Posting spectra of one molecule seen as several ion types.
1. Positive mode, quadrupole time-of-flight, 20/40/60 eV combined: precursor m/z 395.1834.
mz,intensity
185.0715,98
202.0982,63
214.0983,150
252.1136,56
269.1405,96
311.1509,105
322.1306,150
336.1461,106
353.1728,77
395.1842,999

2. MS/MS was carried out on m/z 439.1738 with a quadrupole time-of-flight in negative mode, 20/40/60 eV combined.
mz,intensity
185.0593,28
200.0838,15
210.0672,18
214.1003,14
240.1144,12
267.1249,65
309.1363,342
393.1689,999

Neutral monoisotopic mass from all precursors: 394.1761 from 395.1834 as [M+H]+, 394.1756 from 439.1738 as [M+HCOO]-.
Formula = C20H22N6O3
Fragments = from the [M+HCOO]- precursor, 393.1689 C20H21N6O3-, 309.1363 C17H17N4O2-, 267.1249 C15H15N4O-
Name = N-{1-[2-(4-methoxyphenyl)pyrimidin-4-yl]-3-(3-methyl-1,2,4-oxadiazol-5-yl)pyrrolidin-3-yl}acetamide
Smiles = C1(NC(C)=O)(c2nc(C)no2)CCN(c2ccnc(-c3ccc(OC)cc3)n2)C1
